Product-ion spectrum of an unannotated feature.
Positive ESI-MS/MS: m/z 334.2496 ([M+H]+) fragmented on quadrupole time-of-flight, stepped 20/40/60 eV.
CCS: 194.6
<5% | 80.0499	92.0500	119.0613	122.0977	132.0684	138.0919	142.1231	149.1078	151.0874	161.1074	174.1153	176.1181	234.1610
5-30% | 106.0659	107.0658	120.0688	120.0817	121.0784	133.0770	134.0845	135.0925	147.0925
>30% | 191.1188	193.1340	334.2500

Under [M+H]+, neutral M equals 334.2496 - 1.0073 = 333.2423 Da.
11 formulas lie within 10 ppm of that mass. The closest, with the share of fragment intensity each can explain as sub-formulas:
C19H31N3O2 +2.1 ppm, 95%
C14H32ClN7 +4.7 ppm, 24%
C12H28FN9O +6.7 ppm, 22%
Fragment-based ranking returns C19H31N3O2; error = +2.1 ppm, RDBE = 6.
Candidate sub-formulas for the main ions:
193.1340 C11H17N2O+, loss of C8H15NO
191.1188 C11H15N2O+, loss of C8H17NO
147.0925 C9H11N2+, loss of C10H21NO2
135.0925 C8H11N2+, loss of C11H21NO2
134.0845 C8H10N2+, loss of C11H22NO2
133.0770 C8H9N2+, loss of C11H23NO2
121.0784 C7H9N2+, loss of C12H23NO2
120.0817 C8H10N+, loss of C11H22N2O2
106.0659 C7H8N+, loss of C12H24N2O2
Substructure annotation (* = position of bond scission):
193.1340 *Cc1ccc(N2CCOC(C)C2)nc1
191.1188 *Cc1ccc(N2CCOC(C)C2)nc1
The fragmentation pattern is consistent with CCOC1CC(NCc2ccc(N3CCOC(C)C3)nc2)C1(C)C, formula C19H31N3O2.
